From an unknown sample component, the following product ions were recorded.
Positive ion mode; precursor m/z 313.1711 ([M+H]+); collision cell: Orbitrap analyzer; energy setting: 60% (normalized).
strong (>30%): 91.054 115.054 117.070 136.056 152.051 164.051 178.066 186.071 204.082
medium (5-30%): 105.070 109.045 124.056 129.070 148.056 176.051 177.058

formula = C19H21FN2O
groups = amide; aniline nitrogen; benzene ring; piperidine; aryl fluoride
smiles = NC(=O)c1c(F)cccc1N1CCC(Cc2ccccc2)CC1
